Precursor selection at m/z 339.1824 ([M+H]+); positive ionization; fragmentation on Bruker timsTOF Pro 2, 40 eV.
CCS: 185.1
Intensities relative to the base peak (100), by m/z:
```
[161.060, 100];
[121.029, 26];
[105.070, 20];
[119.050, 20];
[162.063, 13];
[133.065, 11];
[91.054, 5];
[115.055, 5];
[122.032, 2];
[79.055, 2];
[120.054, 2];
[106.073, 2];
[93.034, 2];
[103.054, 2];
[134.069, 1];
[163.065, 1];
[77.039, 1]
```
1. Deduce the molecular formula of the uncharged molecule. C19H22N4O2
2. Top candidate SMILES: C=CCOc1ccc(C(=O)N2CCC(Nc3cccnn3)CC2)cc1
